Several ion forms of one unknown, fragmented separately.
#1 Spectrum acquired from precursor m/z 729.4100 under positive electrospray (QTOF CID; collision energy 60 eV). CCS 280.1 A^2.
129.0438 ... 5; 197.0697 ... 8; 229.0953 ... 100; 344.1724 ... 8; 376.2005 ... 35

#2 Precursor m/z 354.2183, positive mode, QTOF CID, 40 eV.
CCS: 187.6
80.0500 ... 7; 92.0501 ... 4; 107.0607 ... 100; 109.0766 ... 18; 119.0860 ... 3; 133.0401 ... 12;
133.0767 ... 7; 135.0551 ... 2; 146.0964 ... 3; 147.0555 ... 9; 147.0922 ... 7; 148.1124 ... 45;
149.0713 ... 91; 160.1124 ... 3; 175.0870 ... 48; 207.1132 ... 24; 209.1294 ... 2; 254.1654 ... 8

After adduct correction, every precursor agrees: 353.2104 from 729.4100 as [2M+Na]+; 353.2110 from 354.2183 as [M+H]+.
Formula	C21H27N3O2
Fragments	from the [M+H]+ precursor, 207.1132 C11H15N2O2+, 175.0870 C10H11N2O+, 149.0713 C8H9N2O+, 148.1124 C10H14N+, 107.0607 C6H7N2+
Smiles	C1CN(Cc2cccnc2NC(=O)CC(C)OC)CCc2ccccc21
